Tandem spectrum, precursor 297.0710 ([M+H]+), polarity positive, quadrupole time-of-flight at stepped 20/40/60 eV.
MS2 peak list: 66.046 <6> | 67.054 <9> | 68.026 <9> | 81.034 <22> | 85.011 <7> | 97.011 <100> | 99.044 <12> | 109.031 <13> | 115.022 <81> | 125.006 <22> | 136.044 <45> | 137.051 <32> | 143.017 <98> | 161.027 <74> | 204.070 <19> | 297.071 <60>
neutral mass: 296.0631
precursor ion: C13H14FN2O3S+
fragments: 137.051 C7H6FN2+; 115.022 C5H7OS+; 109.031 C3H9O2S+
formula: C13H13FN2O3S
rdbe: 8
groups: sulfone, benzene ring, aryl fluoride
smiles: O=S1(=O)CCCC1Cc1nc(-c2ccccc2F)no1
name: 2-{[3-(2-fluorophenyl)-1,2,4-oxadiazol-5-yl]methyl}-1lambda6-thiolane-1,1-dione
